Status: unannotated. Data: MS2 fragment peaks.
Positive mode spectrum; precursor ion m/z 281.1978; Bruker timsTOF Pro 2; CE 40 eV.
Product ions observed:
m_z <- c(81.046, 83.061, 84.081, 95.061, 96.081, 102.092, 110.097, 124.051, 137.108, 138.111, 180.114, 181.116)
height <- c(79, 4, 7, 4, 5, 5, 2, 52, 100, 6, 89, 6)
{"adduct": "[M+H]+", "formula": "C14H24N4O2", "smiles": "CC(C)Cn1ccnc1CNC(=O)N1CCCC(O)C1"}
